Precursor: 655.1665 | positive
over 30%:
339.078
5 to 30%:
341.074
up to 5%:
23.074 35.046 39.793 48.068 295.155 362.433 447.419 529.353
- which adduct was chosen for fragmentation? [2M+Na]+
- Calc. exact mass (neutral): 316.0882
- Molecular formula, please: C16H16N2O3S
- MS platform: Bruker timsTOF Pro 2
- CE: 60 eV
- Collision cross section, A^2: 256.8
